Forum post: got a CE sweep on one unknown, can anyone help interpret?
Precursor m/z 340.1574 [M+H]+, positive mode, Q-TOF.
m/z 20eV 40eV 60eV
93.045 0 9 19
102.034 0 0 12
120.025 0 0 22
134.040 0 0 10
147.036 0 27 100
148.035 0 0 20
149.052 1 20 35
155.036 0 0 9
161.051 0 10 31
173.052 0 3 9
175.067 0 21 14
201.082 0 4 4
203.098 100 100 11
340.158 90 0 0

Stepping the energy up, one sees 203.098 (C12H12FN2+) lose its lead to 147.036 (C8H4FN2+).
Give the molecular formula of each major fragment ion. 203.098 C12H12FN2+; 175.067 C10H8FN2+; 161.051 C9H6FN2+; 149.052 C8H6FN2+; 147.036 C8H4FN2+; 120.025 C7H3FN+; 102.034 C7H4N+; 93.045 C5H5N2+. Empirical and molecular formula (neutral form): C18H18FN5O. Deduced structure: c1(N2CCCC(NC(=O)c3cnc(C)cn3)C2)ccc(C#N)cc1F. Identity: N-[1-(4-cyano-2-fluorophenyl)piperidin-3-yl]-5-methylpyrazine-2-carboxamide.
